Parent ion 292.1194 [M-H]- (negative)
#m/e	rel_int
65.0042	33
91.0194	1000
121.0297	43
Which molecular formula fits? C15H19NO5
Write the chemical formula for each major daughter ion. 121.0297 C7H5O2-; 91.0194 C6H3O-
Contained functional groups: carboxylic acid, amide, benzene ring
Annotation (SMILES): CC(C)CN(CCC(=O)O)C(=O)c1cccc2c1OCO2
Putative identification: 3-[1-(1,3-dioxaindan-4-yl)-N-(2-methylpropyl)formamido]propanoic acid
Which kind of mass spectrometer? Bruker timsTOF Pro 2
Energy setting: 40 eV
Collision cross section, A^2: 171.0
